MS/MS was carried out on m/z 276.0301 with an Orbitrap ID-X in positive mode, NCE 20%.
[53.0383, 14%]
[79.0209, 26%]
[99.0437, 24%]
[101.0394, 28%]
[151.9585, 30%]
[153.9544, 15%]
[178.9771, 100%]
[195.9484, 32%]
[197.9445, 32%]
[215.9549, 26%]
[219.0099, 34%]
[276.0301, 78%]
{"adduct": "[M+H-H2O]+", "formula": "C11H10F3NO3S", "smiles": "O=C(NCC1(C(=O)O)CC1)c1cscc1C(F)(F)F"}
